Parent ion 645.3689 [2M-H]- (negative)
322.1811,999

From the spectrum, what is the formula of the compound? C21H25NO2. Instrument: Bruker timsTOF Pro 2. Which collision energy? 40 eV. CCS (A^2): 253.7.
